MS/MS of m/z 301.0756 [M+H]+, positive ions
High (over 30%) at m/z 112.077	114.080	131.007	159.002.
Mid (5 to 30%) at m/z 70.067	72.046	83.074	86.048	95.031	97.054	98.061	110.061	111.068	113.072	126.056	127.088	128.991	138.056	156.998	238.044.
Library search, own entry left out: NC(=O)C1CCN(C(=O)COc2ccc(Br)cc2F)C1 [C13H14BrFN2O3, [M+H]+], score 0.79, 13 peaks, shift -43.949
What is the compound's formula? C13H14ClFN2O3
Groups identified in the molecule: amide; benzene ring; pyrrolidine; aryl fluoride; aryl chloride
Structure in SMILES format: C1(C(N)=O)CCN(C(=O)COc2ccc(F)cc2Cl)C1
Instrument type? Bruker timsTOF Pro 2
Energy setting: 40 eV
Collision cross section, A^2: 165.2
